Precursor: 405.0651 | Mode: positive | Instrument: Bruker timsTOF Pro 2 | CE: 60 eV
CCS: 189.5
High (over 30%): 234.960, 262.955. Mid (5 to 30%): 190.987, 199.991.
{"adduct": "[M+H]+", "formula": "C17H16ClF3N2O2S", "fragments": "262.955 C10H3ClF3OS+; 234.960 C9H3ClF3S+", "groups": "amide; benzene ring; piperidine; thiophene; trifluoromethyl; aryl chloride", "name": "2-{1-[3-chloro-6-(trifluoromethyl)-1-benzothiophene-2-carbonyl]piperidin-4-yl}acetamide", "smiles": "c1(Cl)c(C(=O)N2CCC(CC(N)=O)CC2)sc2cc(C(F)(F)F)ccc12"}
